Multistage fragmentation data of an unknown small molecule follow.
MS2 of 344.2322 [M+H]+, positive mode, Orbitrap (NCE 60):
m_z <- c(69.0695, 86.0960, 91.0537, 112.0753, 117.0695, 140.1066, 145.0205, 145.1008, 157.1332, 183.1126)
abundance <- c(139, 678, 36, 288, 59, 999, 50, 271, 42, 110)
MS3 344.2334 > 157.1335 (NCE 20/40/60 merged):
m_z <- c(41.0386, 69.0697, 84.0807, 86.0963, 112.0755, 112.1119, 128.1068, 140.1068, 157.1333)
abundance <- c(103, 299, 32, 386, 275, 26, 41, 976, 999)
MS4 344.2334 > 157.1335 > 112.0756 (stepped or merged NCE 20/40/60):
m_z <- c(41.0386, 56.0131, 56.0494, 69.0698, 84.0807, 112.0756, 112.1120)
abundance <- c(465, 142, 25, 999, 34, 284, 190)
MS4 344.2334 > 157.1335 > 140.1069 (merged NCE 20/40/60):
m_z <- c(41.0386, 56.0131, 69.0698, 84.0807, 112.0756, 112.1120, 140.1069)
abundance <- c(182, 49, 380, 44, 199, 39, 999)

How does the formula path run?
C20H30N3O2+ -(C12H13NO)-> C8H17N2O+ -(C2H7N)-> C6H10NO+
C20H30N3O2+ -(C12H13NO)-> C8H17N2O+ -(H3N)-> C8H14NO+
1. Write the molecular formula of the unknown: C20H29N3O2
2. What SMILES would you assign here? O=C(NCCC(=O)N1CCCCC1)NCC1CCCc2ccccc21
